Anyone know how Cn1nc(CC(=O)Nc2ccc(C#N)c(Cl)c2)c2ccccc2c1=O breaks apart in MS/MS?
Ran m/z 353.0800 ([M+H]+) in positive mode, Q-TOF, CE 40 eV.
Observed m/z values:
mz,intensity,formula
146.061,61,
153.022,20,C7H6ClN2+
173.072,65,
174.080,78,
175.087,35,C10H11N2O+
179.001,35,C8H4ClN2O+
201.067,100,
353.081,37,C18H14ClN4O2+
